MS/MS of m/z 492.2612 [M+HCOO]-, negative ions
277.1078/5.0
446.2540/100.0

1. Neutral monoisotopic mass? 447.2634
2. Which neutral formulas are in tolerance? C23H37ClF3N3 (+0.4 ppm), C26H33N5O2 (-1.0 ppm), C17H39ClFN5O5 (+1.4 ppm), C19H38F4N3O2P (-1.7 ppm), C18H40ClF2N5OS (+4.4 ppm); 37 CHNOPSFCl formulas within 5 ppm
3. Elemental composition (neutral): C26H33N5O2
4. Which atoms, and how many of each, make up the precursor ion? C27H34N5O4-
5. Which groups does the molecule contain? amide, benzene ring, pyridine
6. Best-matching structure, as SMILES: CC(C)C1CCC(C(=O)NC(Cc2ccccc2)C(=O)NCc2nnc3ccccn23)CC1
7. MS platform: Orbitrap ID-X
8. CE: NCE 15%
